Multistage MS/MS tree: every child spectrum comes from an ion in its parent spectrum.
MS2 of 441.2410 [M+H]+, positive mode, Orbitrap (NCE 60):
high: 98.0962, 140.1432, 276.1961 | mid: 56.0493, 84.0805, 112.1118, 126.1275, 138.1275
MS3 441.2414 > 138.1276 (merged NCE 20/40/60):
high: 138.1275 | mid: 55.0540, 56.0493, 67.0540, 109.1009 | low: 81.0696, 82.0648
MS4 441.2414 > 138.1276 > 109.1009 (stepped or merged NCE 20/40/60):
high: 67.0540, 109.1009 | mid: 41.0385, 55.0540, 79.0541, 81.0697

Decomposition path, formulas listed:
C22H37N2O5S+ -(C13H21NO5S)-> C9H16N+ -(CH3N)-> C8H13+
Question: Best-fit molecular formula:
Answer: C22H36N2O5S
Question: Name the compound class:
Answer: Amino acids, peptides, and analogues
Question: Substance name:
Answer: tirofiban
Question: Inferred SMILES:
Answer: CCCCS(=O)(=O)NC(Cc1ccc(OCCCCC2CCNCC2)cc1)C(=O)O
